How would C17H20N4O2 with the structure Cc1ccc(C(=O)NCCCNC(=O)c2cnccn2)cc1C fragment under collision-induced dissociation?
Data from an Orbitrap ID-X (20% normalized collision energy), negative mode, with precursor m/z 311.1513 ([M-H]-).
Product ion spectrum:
strong (>30%): 311.1512
medium (5-30%): 41.9980 231.1132
